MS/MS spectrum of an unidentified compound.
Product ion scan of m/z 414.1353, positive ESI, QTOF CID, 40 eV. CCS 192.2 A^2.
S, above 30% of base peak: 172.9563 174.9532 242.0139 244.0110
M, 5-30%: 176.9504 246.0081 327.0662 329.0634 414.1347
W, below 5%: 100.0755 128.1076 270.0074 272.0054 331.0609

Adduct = [M+H]+
Neutral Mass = 413.1273
Neutral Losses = C4H9NO (morpholine) to 327.0662
Formula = C19H25Cl2N3O3
Groups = amide; tertiary amine; benzene ring; morpholine; pyrrolidine; aryl chloride
Smiles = O=C(NCCCN1CCOCC1)C1CCCN1C(=O)c1cc(Cl)ccc1Cl
